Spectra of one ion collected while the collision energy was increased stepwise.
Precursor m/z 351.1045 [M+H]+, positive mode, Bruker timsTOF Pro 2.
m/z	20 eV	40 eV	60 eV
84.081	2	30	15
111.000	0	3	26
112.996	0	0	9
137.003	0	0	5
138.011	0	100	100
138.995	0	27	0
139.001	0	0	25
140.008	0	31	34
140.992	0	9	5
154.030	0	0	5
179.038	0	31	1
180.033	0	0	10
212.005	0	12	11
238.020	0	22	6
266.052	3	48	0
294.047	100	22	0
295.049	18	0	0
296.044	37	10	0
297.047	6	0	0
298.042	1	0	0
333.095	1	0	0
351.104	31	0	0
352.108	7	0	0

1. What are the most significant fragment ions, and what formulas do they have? 294.047 C13H13ClN3OS+; 266.052 C12H13ClN3S+; 238.020 C10H9ClN3S+; 212.005 C8H7ClN3S+; 180.033 C8H7ClN3+; 111.000 C6H4Cl+; 84.081 C5H10N+
2. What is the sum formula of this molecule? C16H19ClN4OS
3. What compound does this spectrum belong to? 2-{[5-(3-chlorophenyl)-4-ethyl-4H-1,2,4-triazol-3-yl]sulfanyl}-N-cyclopropylpropanamide
4. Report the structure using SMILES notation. CCn1c(SC(C)C(=O)NC2CC2)nnc1-c1cccc(Cl)c1
